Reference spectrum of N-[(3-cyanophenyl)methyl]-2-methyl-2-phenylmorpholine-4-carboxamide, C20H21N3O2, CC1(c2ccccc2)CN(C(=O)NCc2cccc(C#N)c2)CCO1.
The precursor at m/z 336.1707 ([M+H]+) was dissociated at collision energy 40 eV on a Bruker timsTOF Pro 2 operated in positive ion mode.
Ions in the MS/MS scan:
91.054 30
105.070 7
115.054 21
116.051 25
117.070 56
119.086 10
128.062 11
130.065 5
131.073 8
132.081 16
133.089 56
134.096 36
143.086 9
158.097 6
160.113 18
178.123 100
